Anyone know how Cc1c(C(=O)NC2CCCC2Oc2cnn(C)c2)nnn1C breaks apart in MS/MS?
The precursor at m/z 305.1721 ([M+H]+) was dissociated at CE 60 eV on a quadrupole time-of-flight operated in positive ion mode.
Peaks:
- 123.092 (100) [C7H11N2+]
- 109.077 (32) [C6H9N2+]
- 94.066 (20) [C6H8N+]
- 99.056 (18) [C4H7N2O+]
- 83.061 (16) [C4H7N2+]
- 96.045 (15) [C5H6NO+]
- 95.061 (14) [C5H7N2+]
- 110.085 (12) [C6H10N2+]
CCS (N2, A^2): 169.4
